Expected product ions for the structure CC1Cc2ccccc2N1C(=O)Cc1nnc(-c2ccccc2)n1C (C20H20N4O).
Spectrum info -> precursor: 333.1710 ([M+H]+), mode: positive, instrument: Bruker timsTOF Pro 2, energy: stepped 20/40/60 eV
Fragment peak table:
mz,intensity,formula
333.172,100,C20H21N4O+
200.083,82,C11H10N3O+
172.087,41,C10H10N3+
118.066,21,C8H8N+
160.077,6,C10H10NO+
132.081,4,C9H10N+
82.029,3,C4H4NO+
Collision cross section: 186.9
